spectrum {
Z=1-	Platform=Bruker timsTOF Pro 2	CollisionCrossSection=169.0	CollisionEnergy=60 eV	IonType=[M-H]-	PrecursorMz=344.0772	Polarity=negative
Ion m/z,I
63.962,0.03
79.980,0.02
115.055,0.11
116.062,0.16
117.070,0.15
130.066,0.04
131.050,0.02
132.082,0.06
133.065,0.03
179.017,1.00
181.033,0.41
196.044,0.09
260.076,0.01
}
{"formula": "C15H17F2NO4S", "smiles": "C1(C(=O)O)CN(S(=O)(=O)c2ccc3c(c2)CCC3)CCC1(F)F"}
